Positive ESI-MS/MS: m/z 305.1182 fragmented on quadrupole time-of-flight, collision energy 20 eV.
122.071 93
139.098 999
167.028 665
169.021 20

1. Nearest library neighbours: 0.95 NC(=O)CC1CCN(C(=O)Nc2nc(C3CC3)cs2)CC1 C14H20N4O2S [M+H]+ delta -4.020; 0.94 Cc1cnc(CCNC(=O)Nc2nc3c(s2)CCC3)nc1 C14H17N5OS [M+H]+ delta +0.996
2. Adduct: [M+H]+
3. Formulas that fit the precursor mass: C15H19F3OS (+0.2 ppm), C13H16N6OS (+1.0 ppm), C13H21FN2OS2 (+9.8 ppm); 48 CHNOPSFCl formulas within 10 ppm
4. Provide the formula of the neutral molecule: C13H16N6OS
5. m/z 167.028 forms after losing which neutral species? C6H10N4
6. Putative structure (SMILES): O=C(NCc1nc(C2CC2)n[nH]1)Nc1nc2c(s1)CCC2
